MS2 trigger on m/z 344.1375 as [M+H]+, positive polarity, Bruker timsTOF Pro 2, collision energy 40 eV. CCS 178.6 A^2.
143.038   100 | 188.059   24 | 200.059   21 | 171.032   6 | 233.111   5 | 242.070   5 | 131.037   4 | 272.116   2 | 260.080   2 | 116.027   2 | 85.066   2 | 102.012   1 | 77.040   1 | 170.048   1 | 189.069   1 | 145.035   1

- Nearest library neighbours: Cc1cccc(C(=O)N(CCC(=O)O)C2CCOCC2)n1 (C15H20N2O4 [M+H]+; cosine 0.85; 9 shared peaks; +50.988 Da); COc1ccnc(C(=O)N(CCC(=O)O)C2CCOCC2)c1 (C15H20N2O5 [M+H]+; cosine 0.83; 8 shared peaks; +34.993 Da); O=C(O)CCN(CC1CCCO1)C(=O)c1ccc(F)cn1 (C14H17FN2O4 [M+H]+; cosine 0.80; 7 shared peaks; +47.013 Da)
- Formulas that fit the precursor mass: C15H22ClN3O4 (+1.0 ppm), C21H17N3O2 (-5.4 ppm), C10H19F6N3O3 (-8.3 ppm); 57 CHNOPSFCl formulas within 10 ppm
- What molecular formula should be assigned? C15H22ClN3O4
- State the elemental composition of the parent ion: C15H23ClN3O4+
- MS2 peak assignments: 242.070 C10H13ClN3O2+, 200.059 C8H11ClN3O+, 188.059 C7H11ClN3O+, 171.032 C7H8ClN2O+, 143.038 C6H8ClN2+
- Substructures: carboxylic acid; amide; pyrazole; aryl chloride
- What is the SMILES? Cc1nn(CC(=O)N(CCC(=O)O)C2CCOCC2)c(C)c1Cl
